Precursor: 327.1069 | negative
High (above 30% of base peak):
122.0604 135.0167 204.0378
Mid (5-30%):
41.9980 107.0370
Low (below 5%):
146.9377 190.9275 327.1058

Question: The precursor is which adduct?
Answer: [M-H]-
Question: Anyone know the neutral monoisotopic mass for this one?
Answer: 328.1147
Question: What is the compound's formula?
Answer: C14H15F3N4O2
Question: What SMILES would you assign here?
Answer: COc1cccc(NC(=O)NCCn2ccc(C(F)(F)F)n2)c1
Question: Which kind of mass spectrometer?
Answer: Orbitrap ID-X
Question: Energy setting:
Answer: NCE 20%
